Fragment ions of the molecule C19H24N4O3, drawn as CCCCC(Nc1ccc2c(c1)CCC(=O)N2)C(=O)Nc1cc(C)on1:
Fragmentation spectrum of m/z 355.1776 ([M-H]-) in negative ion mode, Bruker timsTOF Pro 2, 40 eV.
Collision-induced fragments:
strong (>30%): 97.041
medium (5-30%): 82.018 154.099 161.072 171.057 186.072 229.135 240.078 241.082 299.151
weak (<5%): 82.030 96.033 200.082 242.091 284.140 313.166
CCS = 200.3
